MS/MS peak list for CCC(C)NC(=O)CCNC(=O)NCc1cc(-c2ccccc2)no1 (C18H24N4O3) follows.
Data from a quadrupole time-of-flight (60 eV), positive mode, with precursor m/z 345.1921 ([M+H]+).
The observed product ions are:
70.0292:38 72.0444:29 74.0967:15 77.0388:73 91.0541:12 97.0403:6 98.0238:35 103.0549:43 104.0499:64 105.0341:28 116.0500:7 117.0577:8 118.0658:18 128.1094:7 130.0657:100 144.0452:33 146.0606:18 158.0608:54 173.0715:13 201.0670:46
CCS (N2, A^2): 192.6
